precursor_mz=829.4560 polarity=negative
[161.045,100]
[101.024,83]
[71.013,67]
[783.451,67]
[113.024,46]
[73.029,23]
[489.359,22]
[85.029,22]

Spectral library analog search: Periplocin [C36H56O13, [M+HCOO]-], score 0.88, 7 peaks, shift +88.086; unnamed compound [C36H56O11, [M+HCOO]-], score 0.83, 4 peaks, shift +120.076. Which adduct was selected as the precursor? [M+HCOO]-. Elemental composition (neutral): C41H68O14. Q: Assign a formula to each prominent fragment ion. 783.451 C41H67O14-; 489.359 C30H49O5-; 161.045 C6H9O5-; 113.024 C5H5O3-; 101.024 C4H5O3-; 85.029 C4H5O2-; 73.029 C3H5O2-; 71.013 C3H3O2-. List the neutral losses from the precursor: CH2O2 (formic acid from the adduct) to 783.451. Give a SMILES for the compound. CC(C)(O)C1CCC(C)(C2C(O)CC3(C)C4CC(O)C5C(C)(C)C(OC6OCC(O)C(O)C6OC6OC(CO)C(O)C(O)C6O)CCC56CC46CCC23C)O1. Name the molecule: Astragaloside III. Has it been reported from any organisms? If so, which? Astragalus mongholicus, Astragalus membranaceus, Astragalus sieversianus, Astragalus propinquus and others. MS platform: Orbitrap ID-X. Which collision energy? NCE 30%.
